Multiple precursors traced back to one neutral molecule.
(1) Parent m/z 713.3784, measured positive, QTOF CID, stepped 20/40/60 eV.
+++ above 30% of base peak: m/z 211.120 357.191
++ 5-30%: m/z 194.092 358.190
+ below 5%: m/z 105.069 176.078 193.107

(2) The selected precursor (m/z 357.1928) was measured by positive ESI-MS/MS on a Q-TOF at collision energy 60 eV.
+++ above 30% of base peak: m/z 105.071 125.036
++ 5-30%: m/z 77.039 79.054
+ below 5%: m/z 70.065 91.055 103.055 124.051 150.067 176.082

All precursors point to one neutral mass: 356.1856 from 713.3784 as [2M+H]+; 356.1855 from 357.1928 as [M+H]+.
Q: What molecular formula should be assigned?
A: C19H24N4O3
Q: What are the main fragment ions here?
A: from the [2M+H]+ precursor, 357.191 C19H25N4O3+, 211.120 C9H15N4O2+, 194.092 C9H12N3O2+, 105.069 C8H9+
Q: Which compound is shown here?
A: 5-hydroxy-1-methyl-N-[(1s,3s)-3-(3-phenylbutanamido)cyclobutyl]-1H-pyrazole-3-carboxamide
Q: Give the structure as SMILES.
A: CC(CC(=O)NC1CC(NC(=O)c2cc(O)n(C)n2)C1)c1ccccc1
